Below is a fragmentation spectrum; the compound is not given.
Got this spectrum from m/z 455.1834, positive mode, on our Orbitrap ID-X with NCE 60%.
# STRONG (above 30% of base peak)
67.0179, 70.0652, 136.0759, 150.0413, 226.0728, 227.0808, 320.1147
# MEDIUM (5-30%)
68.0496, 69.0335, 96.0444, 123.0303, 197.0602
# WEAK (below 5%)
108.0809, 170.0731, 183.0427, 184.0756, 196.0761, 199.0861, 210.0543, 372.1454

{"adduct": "[M+H]+", "formula": "C25H22N6O3", "name": "Tirabrutinib", "smiles": "CC#CC(=O)N1CCC(n2c(=O)n(-c3ccc(Oc4ccccc4)cc3)c3c(N)ncnc32)C1"}
